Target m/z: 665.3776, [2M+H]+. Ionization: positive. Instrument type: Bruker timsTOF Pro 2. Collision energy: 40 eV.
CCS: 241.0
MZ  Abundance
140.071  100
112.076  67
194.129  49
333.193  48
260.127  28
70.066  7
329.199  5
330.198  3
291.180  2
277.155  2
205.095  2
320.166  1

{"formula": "C17H24N4O3", "fragments": "333.193 C17H25N4O3+; 194.129 C10H16N3O+; 140.071 C7H10NO2+; 112.076 C6H10NO+; 70.066 C4H8N+", "groups": "amide; piperidine; pyrrolidine", "smiles": "CC(=O)N1CCCC1C(=O)N1CCC(c2noc(C3CC3)n2)CC1"}
